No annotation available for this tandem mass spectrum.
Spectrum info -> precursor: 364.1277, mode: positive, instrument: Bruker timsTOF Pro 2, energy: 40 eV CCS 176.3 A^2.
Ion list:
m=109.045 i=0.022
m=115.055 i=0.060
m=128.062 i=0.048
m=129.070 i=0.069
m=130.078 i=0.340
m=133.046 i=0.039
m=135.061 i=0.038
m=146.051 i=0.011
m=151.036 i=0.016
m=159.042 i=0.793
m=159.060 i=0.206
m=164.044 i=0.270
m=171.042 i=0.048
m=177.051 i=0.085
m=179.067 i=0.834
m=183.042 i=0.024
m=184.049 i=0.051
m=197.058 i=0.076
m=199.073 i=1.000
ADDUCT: [M+H]+
PRECURSOR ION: C18H17F3N3O2+
FORMULA: C18H16F3N3O2
RDBE: 11
GROUPS: secondary amine, benzene ring, furan, trifluoromethyl
SMILES: c1ccoc1-c1noc(CNC(c2cccc(C(F)(F)F)c2)C2CC2)n1
NAME: [(S)-cyclopropyl[3-(trifluoromethyl)phenyl]methyl]({[3-(furan-2-yl)-1,2,4-oxadiazol-5-yl]methyl})amine
